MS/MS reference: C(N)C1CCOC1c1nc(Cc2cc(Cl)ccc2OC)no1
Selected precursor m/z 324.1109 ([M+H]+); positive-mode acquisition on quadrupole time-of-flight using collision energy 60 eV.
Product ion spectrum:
125.016	100
89.039	33
166.006	19
99.000	18
131.061	9
138.011	9
91.055	8
181.030	8
119.061	7
147.056	6
133.077	6
159.056	5
151.019	3
162.079	3
161.071	3
132.068	3
